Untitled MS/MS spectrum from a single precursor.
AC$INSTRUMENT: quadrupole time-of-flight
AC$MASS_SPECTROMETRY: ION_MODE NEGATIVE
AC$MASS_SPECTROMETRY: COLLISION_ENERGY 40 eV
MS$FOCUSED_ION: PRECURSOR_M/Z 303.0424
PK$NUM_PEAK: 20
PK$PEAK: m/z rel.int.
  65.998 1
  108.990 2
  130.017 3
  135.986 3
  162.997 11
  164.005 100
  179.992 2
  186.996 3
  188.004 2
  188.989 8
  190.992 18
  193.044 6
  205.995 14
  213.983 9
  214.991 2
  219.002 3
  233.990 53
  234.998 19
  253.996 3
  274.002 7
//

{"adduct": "[M-H]-", "fragments": "234.998 C10H4FN2O2S-, 233.990 C10H3FN2O2S-, 190.992 C8H3N2O2S-, 164.005 C7H4N2OS-, 162.997 C7H3N2OS-", "formula": "C12H11F3N2O2S", "smiles": "CCOc1ccc2nc(NC(=O)CC(F)(F)F)sc2c1", "name": "N-(6-ethoxy-1,3-benzothiazol-2-yl)-3,3,3-trifluoropropanamide"}
